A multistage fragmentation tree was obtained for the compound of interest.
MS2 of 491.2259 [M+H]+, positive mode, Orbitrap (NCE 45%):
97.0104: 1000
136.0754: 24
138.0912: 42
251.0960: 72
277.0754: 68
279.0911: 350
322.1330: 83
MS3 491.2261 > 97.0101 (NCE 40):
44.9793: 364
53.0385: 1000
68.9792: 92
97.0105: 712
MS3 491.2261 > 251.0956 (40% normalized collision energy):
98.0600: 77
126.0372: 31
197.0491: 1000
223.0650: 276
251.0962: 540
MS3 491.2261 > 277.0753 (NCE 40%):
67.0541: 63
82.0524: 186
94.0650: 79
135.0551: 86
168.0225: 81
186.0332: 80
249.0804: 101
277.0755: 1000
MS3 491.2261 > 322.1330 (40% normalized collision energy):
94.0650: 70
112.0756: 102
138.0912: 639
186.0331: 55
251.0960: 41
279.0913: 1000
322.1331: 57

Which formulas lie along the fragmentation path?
C23H35N6O2S2+ -(C18H30N6O2S)-> C5H5S+
C23H35N6O2S2+ -(C12H20N2OS)-> C11H15N4OS+
C23H35N6O2S2+ -(C11H22N2S)-> C12H13N4O2S+
C23H35N6O2S2+ -(C9H15NS)-> C14H20N5O2S+
FORMULA	C23H34N6O2S2
SMILES	CCCCN(CCNC(=O)C1CCCN(c2nnc(N3CCCC3=O)s2)C1)Cc1cccs1
